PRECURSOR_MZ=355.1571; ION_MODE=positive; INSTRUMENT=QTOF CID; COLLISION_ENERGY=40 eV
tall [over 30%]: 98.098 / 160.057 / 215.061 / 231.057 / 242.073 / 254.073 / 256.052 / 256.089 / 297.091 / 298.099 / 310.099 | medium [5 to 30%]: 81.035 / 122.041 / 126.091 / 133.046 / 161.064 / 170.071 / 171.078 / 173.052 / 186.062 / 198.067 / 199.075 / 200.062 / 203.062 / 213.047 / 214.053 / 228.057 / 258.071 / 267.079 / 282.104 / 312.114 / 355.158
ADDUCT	[M+H]+
FORMULA	C19H19FN4O2
FRAGMENTS	310.099 C17H13FN3O2+; 256.089 C14H11FN3O+; 256.052 C13H7FN3O2+
GROUPS	tertiary amine, benzene ring, pyridine, aryl fluoride
NAME	[(1-{3-[6-(4-fluorophenoxy)pyridin-3-yl]-1,2,4-oxadiazol-5-yl}cyclopropyl)methyl]dimethylamine
SMILES	CN(C)CC1(c2nc(-c3ccc(Oc4ccc(F)cc4)nc3)no2)CC1
